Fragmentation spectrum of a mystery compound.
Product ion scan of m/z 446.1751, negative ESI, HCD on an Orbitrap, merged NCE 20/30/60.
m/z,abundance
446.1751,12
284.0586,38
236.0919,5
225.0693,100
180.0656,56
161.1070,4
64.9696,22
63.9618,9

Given [M-H]-, one obtains M = 446.1751 + 1.0073 = 447.1824 Da.
5 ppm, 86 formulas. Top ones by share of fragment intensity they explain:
C20H31F2N3O2S2 -0.4 ppm, 100%
C14H25N9O8 -0.5 ppm, 87%
C22H29N3O5S -0.9 ppm, 100%
Rather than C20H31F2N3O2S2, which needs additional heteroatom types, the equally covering C22H29N3O5S is selected (-0.9 ppm, RDBE 10).
Identify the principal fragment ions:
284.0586 C12H14NO5S-, loss of C10H14N2
225.0693 C10H13N2O2S-, loss of C12H15NO3
180.0656 C9H10NO3-, loss of C13H18N2O2S
64.9696 HO2S-, loss of C22H27N3O3
63.9618 O2S-, loss of C22H28N3O3
Substructures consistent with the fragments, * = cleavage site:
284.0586 *S(=O)(=O)CCCNC(=O)c1cc(OC)cc(OC)c1
225.0693 *S(=O)(=O)N1CCN(c2ccccc2)CC1
180.0656 *NC(=O)c1cc(OC)cc(OC)c1
Answer: C22H29N3O5S, COc1cc(OC)cc(C(=O)NCCCS(=O)(=O)N2CCN(c3ccccc3)CC2)c1
